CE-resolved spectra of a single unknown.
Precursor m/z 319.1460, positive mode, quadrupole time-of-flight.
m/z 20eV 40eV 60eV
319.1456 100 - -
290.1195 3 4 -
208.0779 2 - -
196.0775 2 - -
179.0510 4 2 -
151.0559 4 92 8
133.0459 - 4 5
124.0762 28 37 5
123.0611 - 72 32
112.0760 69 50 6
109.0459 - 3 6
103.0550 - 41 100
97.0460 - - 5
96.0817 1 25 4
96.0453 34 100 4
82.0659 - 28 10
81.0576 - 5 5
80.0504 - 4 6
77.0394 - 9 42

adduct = [M+H]+
formula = C17H19FN2O3
smiles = CCc1noc(C)c1CNC(=O)C1COc2ccc(F)cc2C1
